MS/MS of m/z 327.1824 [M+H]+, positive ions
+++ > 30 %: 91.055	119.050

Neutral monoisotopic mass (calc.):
326.1743
Formulas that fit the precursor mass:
C9H24FN8O2P (+2.3 ppm), C18H22N4O2 (+2.6 ppm), C13H20F2N8 (-8.5 ppm), C15H23F5N2 (-9.2 ppm); 33 CHNOPSFCl formulas within 10 ppm
What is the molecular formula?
C18H22N4O2
What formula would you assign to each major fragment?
119.050 C8H7O+, 91.055 C7H7+
How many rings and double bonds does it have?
10
Groups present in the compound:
amide, tertiary amine, benzene ring, piperazine
Name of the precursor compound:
1-[(3-cyclopropyl-1,2,4-oxadiazol-5-yl)methyl]-4-(4-methylbenzoyl)piperazine
SMILES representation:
Cc1ccc(C(=O)N2CCN(Cc3nc(C4CC4)no3)CC2)cc1
Instrument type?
Bruker timsTOF Pro 2
Collision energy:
60 eV
Collision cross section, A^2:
186.4
